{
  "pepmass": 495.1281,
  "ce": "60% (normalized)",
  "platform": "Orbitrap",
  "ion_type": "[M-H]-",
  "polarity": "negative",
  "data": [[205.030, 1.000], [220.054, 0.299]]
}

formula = C23H24N6O3S2
smiles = c1(-c2nnc(SCC(=O)CSc3nnc(-c4ccc(OC)cc4)n3C)n2C)ccc(OC)cc1
